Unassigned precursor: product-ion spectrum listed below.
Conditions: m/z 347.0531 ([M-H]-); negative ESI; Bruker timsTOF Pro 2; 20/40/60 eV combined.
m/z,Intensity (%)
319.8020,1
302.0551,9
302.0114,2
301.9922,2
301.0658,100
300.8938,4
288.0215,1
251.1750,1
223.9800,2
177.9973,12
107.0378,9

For [M-H]- the neutral molecule weighs 347.0531 + 1.0073 = 348.0604.
The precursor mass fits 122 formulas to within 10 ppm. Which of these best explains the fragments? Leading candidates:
C10H15F3N2O6S +0.2 ppm, 93%
C14H10F2N6OS -0.3 ppm, 93%
C16H16N2O3S2 +0.4 ppm, 93%
C9H14ClN8O3P -3.2 ppm, 94%
Result: C16H16N2O3S2 (+0.4 ppm, RDBE 10). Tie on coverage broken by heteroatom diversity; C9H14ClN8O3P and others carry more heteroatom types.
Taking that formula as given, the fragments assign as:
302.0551 C15H14N2OS2-, loss of CHO2
301.0658 C15H13N2O3S-, loss of CH2S
177.9973 C8H4NO2S-, loss of C8H11NOS
107.0378 C6H5NO-, loss of C10H10NO2S2
Confirmed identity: N-(4-methoxyphenyl)-3-(thiophene-3-carbonyl)-1,3-thiazolidine-4-carboxamide, C16H16N2O3S2, O(C)c1ccc(NC(=O)C2CSCN2C(=O)c2ccsc2)cc1
